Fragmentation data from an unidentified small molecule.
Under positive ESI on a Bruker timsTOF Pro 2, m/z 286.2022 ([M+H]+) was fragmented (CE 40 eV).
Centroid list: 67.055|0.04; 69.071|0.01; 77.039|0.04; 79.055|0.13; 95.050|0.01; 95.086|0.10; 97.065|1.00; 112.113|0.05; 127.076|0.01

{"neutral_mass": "285.1940", "fragments": "112.113 C7H14N+, 97.065 C6H9O+, 95.086 C7H11+, 79.055 C6H7+, 77.039 C6H5+", "formula": "C15H27NO4", "rdbe": "3", "name": "N-[(1R,2R)-2-hydroxycycloheptyl]-4-(methoxymethyl)oxane-4-carboxamide", "smiles": "COCC1(C(=O)NC2CCCCCC2O)CCOCC1"}
